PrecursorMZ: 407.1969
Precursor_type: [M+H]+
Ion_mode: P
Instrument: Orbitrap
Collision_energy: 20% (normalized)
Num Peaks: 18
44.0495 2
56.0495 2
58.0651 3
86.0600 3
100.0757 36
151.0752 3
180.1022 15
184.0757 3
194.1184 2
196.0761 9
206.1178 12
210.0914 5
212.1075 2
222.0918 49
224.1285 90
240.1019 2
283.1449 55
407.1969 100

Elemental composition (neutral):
C24H26N2O4
Please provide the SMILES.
OC(CNCCOc1ccccc1OC)COc1cccc2[nH]c3ccccc3c12
Record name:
carvedilol
